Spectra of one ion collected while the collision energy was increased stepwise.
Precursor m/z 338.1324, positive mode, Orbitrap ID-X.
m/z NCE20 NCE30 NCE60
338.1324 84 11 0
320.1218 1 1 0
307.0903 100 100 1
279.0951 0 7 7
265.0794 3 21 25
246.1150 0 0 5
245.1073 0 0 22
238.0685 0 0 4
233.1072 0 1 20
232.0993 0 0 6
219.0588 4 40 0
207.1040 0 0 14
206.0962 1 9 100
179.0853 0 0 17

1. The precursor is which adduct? [M+H]+
2. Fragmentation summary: 307.0903 C18H15N2OS+, 265.0794 C16H13N2S+, 233.1072 C16H13N2+, 219.0588 C11H11N2OS+
3. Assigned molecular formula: C19H19N3OS
4. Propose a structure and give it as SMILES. CNC(=O)CSc1ncc(-c2ccccc2)n1-c1ccccc1C
